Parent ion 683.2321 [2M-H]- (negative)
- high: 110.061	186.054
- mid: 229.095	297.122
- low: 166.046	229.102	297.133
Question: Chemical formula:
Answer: C16H17F3N2O3
Question: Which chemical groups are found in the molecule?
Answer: carboxylic acid; amide; aniline nitrogen; benzene ring; piperazine; trifluoromethyl
Question: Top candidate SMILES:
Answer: C(F)(F)(F)c1ccc(N2CCN(C(=O)C3(C(=O)O)CC3)CC2)cc1
Question: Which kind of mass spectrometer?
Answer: Bruker timsTOF Pro 2
Question: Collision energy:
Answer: 60 eV
Question: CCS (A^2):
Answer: 247.9
